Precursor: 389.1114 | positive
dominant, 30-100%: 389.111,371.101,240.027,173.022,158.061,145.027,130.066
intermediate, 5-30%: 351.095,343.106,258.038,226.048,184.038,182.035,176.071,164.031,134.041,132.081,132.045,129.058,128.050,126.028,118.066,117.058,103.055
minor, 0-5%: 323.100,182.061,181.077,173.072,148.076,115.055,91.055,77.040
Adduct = [M+H]+
Candidate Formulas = C20H15F3N2O3 (+1.7 ppm), C14H23ClF6OS (-5.4 ppm), C16H22Cl2N4O3 (-7.1 ppm); 172 CHNOPSFCl formulas within 10 ppm
Formula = C20H15F3N2O3
Neutral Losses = H2O (water) to 371.101
Smiles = O=C(c1cc(-c2ccccc2C(F)(F)F)on1)N1CC(CO)c2ccccc21
Instrument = Bruker timsTOF Pro 2
Collision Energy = 20/40/60 eV combined
Ccs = 184.1
